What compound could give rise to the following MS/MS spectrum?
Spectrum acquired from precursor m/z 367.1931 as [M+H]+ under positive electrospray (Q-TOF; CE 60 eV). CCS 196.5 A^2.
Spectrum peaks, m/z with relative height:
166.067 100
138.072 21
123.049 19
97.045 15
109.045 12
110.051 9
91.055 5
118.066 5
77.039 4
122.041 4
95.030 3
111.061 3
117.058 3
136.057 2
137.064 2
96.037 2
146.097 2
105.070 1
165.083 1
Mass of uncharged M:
366.1856
Which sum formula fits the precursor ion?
C21H24FN4O+
Which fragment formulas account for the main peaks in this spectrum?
166.067 C9H9FNO+; 138.072 C8H9FN+; 123.049 C7H6FN+; 109.045 C7H6F+; 97.045 C6H6F+
Determine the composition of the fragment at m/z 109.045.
C7H6F+
Seeing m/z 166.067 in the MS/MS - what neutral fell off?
C12H15N3
Do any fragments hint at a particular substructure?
109.045 = fluorobenzyl
Provide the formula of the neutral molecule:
C21H23FN4O
Unsaturation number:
12
Which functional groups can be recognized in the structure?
amide; aniline nitrogen; benzene ring; pyrazole; aryl fluoride
Report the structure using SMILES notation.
Cc1ccc(C)c(-n2ncc(NC(=O)c3ccc(N(C)C)cc3F)c2C)c1
Chemical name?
4-(dimethylamino)-N-[1-(2,5-dimethylphenyl)-5-methyl-1H-pyrazol-4-yl]-2-fluorobenzamide
